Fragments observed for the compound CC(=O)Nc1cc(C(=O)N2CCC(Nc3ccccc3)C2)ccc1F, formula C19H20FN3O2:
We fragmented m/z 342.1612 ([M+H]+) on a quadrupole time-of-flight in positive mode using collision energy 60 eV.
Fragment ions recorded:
# dominant [>30%]
110.0407 [C6H5FN+]
# intermediate [5-30%]
138.0355 [C7H5FNO+]	90.0345	180.0462 [C9H7FNO2+]	83.0300	152.0511 [C8H7FNO+]
# minor [<5%]
124.0562 [C7H7FN+]	132.0452	160.0436 [C9H5FN2+]	111.0247
